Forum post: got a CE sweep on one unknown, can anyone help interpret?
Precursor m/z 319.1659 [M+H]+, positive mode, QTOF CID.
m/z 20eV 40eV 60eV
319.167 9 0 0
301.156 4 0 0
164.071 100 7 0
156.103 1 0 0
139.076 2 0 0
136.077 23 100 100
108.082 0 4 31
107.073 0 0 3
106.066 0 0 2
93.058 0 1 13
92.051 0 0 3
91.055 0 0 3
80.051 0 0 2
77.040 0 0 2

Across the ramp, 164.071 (C9H10NO2+) is the base peak at the low end and 136.077 (C8H10NO+) at the high end.
Question: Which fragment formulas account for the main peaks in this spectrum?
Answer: 164.071 C9H10NO2+; 136.077 C8H10NO+; 108.082 C7H10N+; 93.058 C6H7N+
Question: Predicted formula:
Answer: C17H22N2O4
Question: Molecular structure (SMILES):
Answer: Cc1cc(C)c(CC(=O)NC2CC3CC(C(=O)O)CC32)c(=O)[nH]1
